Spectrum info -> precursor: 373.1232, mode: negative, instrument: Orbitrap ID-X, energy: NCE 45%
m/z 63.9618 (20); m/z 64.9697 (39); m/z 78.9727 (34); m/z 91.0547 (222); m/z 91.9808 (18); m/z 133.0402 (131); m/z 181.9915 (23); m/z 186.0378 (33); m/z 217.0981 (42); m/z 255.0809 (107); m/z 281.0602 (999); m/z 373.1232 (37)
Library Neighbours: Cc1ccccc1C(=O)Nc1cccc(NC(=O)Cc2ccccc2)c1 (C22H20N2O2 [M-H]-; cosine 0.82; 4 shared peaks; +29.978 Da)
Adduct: [M-H]-
Neutral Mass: 374.1300
Candidate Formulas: C19H22N2O4S (+1.2 ppm), C14H25F3N2O2S2 (-1.3 ppm), C24H19FO3 (-3.6 ppm), C14H22F4N2O3S (+4.7 ppm); 56 CHNOPSFCl formulas within 5 ppm
Formula: C19H22N2O4S
Precursor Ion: C19H21N2O4S-
Neutral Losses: C7H8 (toluene) to 281.0602
Smiles: O=C(Cc1ccccc1)Nc1ccc(S(=O)(=O)NCC2CCCO2)cc1
